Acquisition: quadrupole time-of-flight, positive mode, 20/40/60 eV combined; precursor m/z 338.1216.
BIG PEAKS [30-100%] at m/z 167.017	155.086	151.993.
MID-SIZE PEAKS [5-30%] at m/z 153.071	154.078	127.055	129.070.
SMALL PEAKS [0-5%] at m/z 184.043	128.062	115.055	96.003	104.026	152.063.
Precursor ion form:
[M+H]+
State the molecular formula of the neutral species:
C20H19NO2S
Write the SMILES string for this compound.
CC(NC(=O)c1ccccc1S(C)=O)c1ccc2ccccc2c1
